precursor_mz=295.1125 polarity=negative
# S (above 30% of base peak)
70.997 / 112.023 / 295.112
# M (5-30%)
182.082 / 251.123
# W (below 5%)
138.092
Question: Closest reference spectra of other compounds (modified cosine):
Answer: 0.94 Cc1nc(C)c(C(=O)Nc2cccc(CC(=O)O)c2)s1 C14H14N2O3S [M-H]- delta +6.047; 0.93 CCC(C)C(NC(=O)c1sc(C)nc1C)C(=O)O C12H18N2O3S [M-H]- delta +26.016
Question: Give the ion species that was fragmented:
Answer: [M-H]-
Question: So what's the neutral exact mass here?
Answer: 296.1195
Question: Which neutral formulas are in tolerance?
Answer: C14H20N2O3S (+1.1 ppm), C11H21FN2O4S (-2.8 ppm), C17H16F4 (+3.3 ppm), C11H22Cl2N4O (+9.2 ppm); 34 CHNOPSFCl formulas within 10 ppm
Question: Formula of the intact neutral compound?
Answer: C14H20N2O3S
Question: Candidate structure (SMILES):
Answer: Cc1nc(C)c(C(=O)N2CCCCC2CCC(=O)O)s1
Question: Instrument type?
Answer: Bruker timsTOF Pro 2
Question: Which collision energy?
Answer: 20/40/60 eV combined
Question: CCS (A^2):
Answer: 172.6
